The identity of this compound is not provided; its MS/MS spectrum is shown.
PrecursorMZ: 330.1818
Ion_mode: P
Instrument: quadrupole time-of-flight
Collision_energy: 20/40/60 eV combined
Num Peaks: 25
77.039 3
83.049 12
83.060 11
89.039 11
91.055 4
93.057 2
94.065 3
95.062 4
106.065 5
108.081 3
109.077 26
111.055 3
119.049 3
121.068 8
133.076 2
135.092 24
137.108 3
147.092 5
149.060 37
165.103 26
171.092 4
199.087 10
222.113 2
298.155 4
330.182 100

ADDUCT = [M+H]+
FRAGMENTS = 165.103 C9H13N2O+, 149.060 C9H9O2+, 147.092 C9H11N2+, 135.092 C8H11N2+, 109.077 C6H9N2+, 89.039 C7H5+, 83.060 C4H7N2+, 83.049 C5H7O+
FORMULA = C18H23N3O3
RDBE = 9
GROUPS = amide, methoxy, benzene ring, imidazole
SMILES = COCc1cccc(C(=O)NC2CCOC(c3cncn3C)C2)c1
